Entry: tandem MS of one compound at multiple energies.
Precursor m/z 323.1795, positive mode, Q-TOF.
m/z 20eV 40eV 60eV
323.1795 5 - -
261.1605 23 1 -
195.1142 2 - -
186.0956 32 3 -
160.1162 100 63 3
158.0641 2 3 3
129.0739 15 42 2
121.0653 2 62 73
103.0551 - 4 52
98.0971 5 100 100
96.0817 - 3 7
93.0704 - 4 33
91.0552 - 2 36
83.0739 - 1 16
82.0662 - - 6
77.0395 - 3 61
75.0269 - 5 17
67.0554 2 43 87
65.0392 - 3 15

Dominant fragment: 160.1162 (C8H18NS+) at low energy, 98.0971 (C6H12N+) at high energy.
Q: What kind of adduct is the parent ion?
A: [M+H]+
Q: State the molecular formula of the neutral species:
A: C17H26N2O2S
Q: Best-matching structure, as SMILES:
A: CCSC1CCC(N(C)C(=O)NCCc2ccc(O)cc2)C1
Q: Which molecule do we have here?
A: 3-[3-(ethylsulfanyl)cyclopentyl]-1-[2-(4-hydroxyphenyl)ethyl]-3-methylurea
